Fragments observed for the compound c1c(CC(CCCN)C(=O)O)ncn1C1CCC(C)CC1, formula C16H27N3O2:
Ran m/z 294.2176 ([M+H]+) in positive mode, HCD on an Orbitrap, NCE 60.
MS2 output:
│ mass │ height │
│ 55.0543 │ 36 │
│ 70.0652 │ 6 │
│ 81.0448 │ 31 │
│ 82.0526 │ 18 │
│ 82.0651 │ 5 │
│ 83.0605 │ 13 │
│ 123.0918 │ 3 │
│ 125.0711 │ 3 │
│ 134.0715 │ 4 │
│ 135.0919 │ 19 │
│ 136.0759 │ 4 │
│ 137.0711 │ 4 │
│ 160.0872 │ 7 │
│ 162.1028 │ 55 │
│ 180.1135 │ 100 │
│ 181.0975 │ 4 │
